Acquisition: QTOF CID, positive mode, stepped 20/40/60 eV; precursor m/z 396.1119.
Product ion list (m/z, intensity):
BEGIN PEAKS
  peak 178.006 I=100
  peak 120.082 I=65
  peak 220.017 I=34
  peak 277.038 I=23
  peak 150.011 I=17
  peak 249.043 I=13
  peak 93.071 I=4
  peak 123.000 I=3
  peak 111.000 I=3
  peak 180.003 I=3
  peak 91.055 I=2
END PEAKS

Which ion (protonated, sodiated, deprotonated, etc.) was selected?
[M+H]+
Neutral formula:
C21H18ClN3O3
Any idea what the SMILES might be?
Cc1onc(-c2ccccc2Cl)c1C(=O)NCC(=O)N1Cc2ccccc2C1
